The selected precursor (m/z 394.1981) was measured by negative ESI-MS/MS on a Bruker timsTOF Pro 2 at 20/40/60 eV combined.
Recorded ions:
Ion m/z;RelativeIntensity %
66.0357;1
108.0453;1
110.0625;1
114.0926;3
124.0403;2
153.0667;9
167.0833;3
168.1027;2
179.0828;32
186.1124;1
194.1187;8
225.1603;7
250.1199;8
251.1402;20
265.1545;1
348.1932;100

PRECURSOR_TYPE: [M+HCOO]-
neutral_monoisotopic_mass: 349.2002
Annotated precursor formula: C19H28N3O6-
Major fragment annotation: 348.1932 C18H26N3O4-; 251.1402 C13H19N2O3-; 250.1199 C12H16N3O3-; 225.1603 C12H21N2O2-; 194.1187 C11H16NO2-; 179.0828 C9H11N2O2-; 167.0833 C8H11N2O2-; 153.0667 C7H9N2O2-
Label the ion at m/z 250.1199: C12H16N3O3-
Name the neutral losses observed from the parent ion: CH2O2 (formic acid from the adduct) to 348.1932
Give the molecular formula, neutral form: C18H27N3O4
Degree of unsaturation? 7
Substructures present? amide, lactam, piperazine, furan
Putative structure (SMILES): Cc1ccc(N2CCN(C(=O)C(C)NC(=O)CC(C)(C)C)CC2=O)o1
